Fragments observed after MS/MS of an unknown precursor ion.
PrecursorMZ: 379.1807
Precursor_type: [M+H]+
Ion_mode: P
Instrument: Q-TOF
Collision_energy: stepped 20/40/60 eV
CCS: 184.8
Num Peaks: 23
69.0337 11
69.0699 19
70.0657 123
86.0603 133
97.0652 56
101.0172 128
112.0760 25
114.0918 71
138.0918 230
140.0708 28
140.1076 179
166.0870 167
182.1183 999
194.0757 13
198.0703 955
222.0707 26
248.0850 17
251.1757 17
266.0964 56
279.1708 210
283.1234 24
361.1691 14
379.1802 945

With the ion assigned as [M+H]+, the free molecule has mass 379.1807 - 1.0073 = 378.1734.
80 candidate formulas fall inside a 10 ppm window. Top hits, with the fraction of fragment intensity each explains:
C15H27FN4O4S -0.7 ppm, 100%
C16H31N2O4PS -2.1 ppm, 100%
C18H26N4O3S +2.3 ppm, 100%
C13H27ClN8OS +4.5 ppm, 100%
C12H27N8O2PS +5.0 ppm, 100%
Candidates C18H26N4O3S and C15H27FN4O4S share identical fragment coverage; final call C18H26N4O3S (+2.3 ppm, RDBE 8).
Consistent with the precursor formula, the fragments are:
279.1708 C15H23N2O3+, loss of C3H4N2S
198.0703 C8H12N3OS+, loss of C10H15NO2
182.1183 C10H16NO2+, loss of C8H11N3OS
166.0870 C9H12NO2+, loss of C9H15N3OS
140.1076 C8H14NO+, loss of C10H13N3O2S
138.0918 C8H12NO+, loss of C10H15N3O2S
86.0603 C4H8NO+, loss of C14H19N3O2S
For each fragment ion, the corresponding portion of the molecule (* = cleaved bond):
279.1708 *C(=O)C1CCCN1C(=O)CC(C)NC(=O)C1CCCC1
198.0703 *N1CCCC1C(=O)Nc1nccs1
182.1183 *C(=O)CC(C)NC(=O)C1CCCC1
140.1076 *C(C)NC(=O)C1CCCC1
Which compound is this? 1-[3-(cyclopentylformamido)butanoyl]-N-(1,3-thiazol-2-yl)pyrrolidine-2-carboxamide, C18H26N4O3S, SMILES N(C(=O)C1CCCC1)C(C)CC(=O)N1CCCC1C(=O)Nc1nccs1.
